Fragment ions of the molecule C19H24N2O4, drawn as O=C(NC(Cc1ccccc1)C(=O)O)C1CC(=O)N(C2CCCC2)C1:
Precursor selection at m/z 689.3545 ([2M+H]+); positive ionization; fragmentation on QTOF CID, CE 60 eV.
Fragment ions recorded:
n;m/z;intensidade;atribuição
1;84.0448;5;C4H6NO+
2;98.0972;64;C6H12N+
3;120.0817;34;C8H10N+
4;152.1074;2;C9H14NO+
5;166.0872;10;C9H12NO2+
6;184.0760;2;C12H10NO+
7;198.1130;8;
8;202.0872;25;C12H12NO2+
9;230.0815;7;C13H12NO3+
10;231.1134;100;C13H15N2O2+
11;248.0921;24;C13H14NO4+
12;259.1080;5;C14H15N2O3+
13;273.1013;3;
14;277.1188;32;C14H17N2O4+
15;299.1762;12;C18H23N2O2+
16;345.1823;33;C19H25N2O4+
